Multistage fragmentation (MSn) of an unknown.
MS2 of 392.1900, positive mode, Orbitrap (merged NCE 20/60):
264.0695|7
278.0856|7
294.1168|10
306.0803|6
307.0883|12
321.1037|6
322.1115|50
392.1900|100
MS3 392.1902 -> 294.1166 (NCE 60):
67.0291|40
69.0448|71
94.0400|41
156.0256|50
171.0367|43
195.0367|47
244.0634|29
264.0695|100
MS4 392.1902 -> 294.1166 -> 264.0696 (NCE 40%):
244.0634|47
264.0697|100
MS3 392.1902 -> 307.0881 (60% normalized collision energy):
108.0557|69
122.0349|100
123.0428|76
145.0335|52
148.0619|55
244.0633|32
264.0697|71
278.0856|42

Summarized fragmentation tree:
C19H24F2N5O2+ -(C6H10O)-> C13H14F2N5O+ -(C2H6)-> C11H8F2N5O+
Precursor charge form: [M+H]+. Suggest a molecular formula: C19H23F2N5O2. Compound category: Organoheterocyclic compounds > Pteridines and derivatives. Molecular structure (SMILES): CC(C)CCN1c2nc(Nc3cc(F)c(O)c(F)c3)ncc2N(C)C(=O)C1C. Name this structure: BI-D1870.
